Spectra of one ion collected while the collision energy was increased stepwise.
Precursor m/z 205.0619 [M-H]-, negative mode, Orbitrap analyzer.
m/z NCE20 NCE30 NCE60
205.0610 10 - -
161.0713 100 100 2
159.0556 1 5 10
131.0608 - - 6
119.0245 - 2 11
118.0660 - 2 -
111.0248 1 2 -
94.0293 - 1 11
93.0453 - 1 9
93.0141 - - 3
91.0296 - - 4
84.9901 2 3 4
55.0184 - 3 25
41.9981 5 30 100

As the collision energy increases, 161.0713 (C9H9N2O-) gives way to 41.9981 (CNO-) as the dominant ion.
{"fragments": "161.0713 C9H9N2O-, 119.0245 C6H3N2O-, 94.0293 C5H4NO-, 55.0184 C3H3O-, 41.9981 CNO-", "formula": "C10H10N2O3", "smiles": "CC1(C(=O)O)CC(=O)N=C2C=CC=CN21"}
